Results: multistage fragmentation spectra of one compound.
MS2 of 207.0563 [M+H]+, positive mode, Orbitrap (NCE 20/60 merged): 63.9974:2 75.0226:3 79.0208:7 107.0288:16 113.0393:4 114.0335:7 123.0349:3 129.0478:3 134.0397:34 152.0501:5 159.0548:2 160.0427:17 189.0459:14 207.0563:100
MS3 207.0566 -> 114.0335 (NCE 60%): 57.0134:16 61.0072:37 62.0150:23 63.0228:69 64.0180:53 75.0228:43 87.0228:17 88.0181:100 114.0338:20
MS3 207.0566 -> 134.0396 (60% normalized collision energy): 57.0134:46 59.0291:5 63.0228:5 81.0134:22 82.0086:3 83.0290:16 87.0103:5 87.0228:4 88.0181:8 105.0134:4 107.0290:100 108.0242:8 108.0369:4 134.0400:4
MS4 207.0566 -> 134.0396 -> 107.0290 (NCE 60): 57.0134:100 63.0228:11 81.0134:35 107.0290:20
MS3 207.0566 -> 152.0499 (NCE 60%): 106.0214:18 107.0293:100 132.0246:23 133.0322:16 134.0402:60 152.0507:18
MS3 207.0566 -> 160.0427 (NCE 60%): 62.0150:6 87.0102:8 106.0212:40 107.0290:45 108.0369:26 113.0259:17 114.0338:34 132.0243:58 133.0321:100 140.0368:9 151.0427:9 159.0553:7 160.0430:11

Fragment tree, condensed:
C10H8FN2O2+ -(C2HNO)-> C8H7FNO+
C10H8FN2O2+ -(CH3O2)-> C9H5FN2+
FORMULA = C10H7FN2O2
SMILES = O=C(O)c1ccn(-c2cccc(F)c2)n1
